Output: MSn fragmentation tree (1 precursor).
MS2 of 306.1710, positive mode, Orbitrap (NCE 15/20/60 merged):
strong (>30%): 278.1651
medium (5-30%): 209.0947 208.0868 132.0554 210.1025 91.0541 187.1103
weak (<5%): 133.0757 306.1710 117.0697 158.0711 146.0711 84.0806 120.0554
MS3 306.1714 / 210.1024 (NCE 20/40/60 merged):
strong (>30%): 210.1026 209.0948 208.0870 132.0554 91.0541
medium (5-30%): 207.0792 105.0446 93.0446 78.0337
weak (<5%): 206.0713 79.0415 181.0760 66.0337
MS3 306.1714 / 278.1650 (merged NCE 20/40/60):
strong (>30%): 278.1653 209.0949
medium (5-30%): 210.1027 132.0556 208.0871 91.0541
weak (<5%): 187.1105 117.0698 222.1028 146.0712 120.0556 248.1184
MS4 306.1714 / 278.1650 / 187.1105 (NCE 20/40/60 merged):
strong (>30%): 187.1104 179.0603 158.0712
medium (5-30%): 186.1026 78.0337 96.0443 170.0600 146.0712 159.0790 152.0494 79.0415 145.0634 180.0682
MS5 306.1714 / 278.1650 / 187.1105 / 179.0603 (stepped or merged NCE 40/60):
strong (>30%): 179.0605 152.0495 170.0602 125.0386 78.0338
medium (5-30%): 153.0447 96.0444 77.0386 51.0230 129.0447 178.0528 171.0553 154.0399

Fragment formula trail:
C18H20N5+, minus N2 gives C18H20N3+
What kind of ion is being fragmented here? [M+H]+. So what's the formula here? C18H19N5. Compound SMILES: C1CCCCN1c1cccc(-n2cc(-c3ccccc3)nn2)n1.
